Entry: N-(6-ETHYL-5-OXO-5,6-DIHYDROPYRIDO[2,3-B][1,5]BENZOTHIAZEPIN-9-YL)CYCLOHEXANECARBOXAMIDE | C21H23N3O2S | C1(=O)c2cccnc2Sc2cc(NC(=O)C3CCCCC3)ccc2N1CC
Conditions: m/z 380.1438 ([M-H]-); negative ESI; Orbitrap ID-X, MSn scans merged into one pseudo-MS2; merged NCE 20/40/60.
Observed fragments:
380.1437:100[C21H22N3O2S-] 270.0704:61[C14H12N3OS-] 182.0485:50[C11H6N2O-] 241.0313:34 268.0181:29[C13H6N3O2S-] 41.9983:28[CNO-] 269.0627:27 211.0876:26[C13H11N2O-] 213.0128:20[C11H5N2OS-] 201.0127:17[C10H5N2OS-] 242.0393:14[C12H8N3OS-] 240.0236:11[C12H6N3OS-] 209.0594:8 207.0436:6 236.0823:5[C14H10N3O-] 213.0365:5[C11H7N3S-] 165.0458:4 236.0463:4 179.0489:4 143.0527:3
